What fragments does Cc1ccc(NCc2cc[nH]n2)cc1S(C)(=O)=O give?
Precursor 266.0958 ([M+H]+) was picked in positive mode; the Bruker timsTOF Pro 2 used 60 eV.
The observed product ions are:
[(77.0385, 23)[C6H5+]  (81.0456, 999)[C4H5N2+]  (90.0476, 30)[C7H6+]  (104.0499, 49)[C7H6N+]  (106.0658, 54)[C7H8N+]  (107.0740, 31)[C7H9N+]  (118.0661, 32)[C8H8N+]  (130.0657, 26)  (142.0642, 26)  (143.0735, 22)  (144.0828, 82)  (145.0779, 22)  (156.0683, 65)[C10H8N2+]  (169.0760, 31)[C11H9N2+]]
